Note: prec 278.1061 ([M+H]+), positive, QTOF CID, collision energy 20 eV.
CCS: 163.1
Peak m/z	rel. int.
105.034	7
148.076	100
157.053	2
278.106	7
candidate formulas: C11H19NO5S (+1.6 ppm), C14H16ClN3O (+2.3 ppm), C8H17F2NO7 (+5.5 ppm), C9H16ClF4N3 (+7.0 ppm), C7H13ClFN9 (+7.9 ppm); 28 CHNOPSFCl formulas within 10 ppm
formula: C14H16ClN3O
fragments: 148.076 C9H10NO+, 105.034 C7H5O+
diagnostic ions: 105.034 = benzoyl
smiles: Cc1nn(CCNC(=O)c2ccccc2)c(C)c1Cl
